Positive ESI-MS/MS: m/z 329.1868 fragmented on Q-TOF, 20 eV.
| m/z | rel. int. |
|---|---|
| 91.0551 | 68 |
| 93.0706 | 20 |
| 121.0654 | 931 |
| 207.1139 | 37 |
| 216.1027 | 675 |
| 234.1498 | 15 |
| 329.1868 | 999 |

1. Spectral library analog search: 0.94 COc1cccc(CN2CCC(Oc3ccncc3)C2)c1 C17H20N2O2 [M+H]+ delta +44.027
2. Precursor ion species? [M+H]+
3. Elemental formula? C19H24N2O3
4. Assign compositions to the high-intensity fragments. 216.1027 C13H14NO2+; 207.1139 C11H15N2O2+; 121.0654 C8H9O+; 91.0551 C7H7+
5. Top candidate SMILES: COc1ccccc1CN1CC(OC)CC1COc1cccnc1
